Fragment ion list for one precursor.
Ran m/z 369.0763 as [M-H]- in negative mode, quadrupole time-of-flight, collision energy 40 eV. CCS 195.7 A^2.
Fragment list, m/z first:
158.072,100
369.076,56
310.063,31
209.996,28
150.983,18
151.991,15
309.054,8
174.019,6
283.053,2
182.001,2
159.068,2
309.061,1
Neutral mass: 370.0833. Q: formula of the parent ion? C18H14ClN4O3-. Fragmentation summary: 309.054 C16H10ClN4O-, 209.996 C9H5ClNO3-, 174.019 C9H4NO3-, 158.072 C9H8N3-, 151.991 C7H3ClNO-. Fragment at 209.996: C9H5ClNO3-. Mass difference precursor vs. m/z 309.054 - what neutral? C2H4O2. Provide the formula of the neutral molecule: C18H15ClN4O3. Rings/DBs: 13. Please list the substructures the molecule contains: ester; amide; methoxy; benzene ring; pyridine; pyrazole; aryl chloride. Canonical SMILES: COC(=O)c1ccc(NC(=O)c2cncc(-c3cnn(C)c3)c2)cc1Cl. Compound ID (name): methyl 2-chloro-4-[5-(1-methyl-1H-pyrazol-4-yl)pyridine-3-amido]benzoate.
